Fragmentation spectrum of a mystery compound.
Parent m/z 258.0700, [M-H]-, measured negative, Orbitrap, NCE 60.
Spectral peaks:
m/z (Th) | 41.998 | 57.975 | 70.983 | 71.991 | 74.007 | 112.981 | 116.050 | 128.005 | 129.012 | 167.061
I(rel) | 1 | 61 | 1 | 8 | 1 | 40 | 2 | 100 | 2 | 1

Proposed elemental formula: C13H13N3OS. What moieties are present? lactam, benzene ring, indole. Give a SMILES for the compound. CN1C(=O)C(Cc2c[nH]c3ccccc23)NC1=S. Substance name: Necrostatin-1.
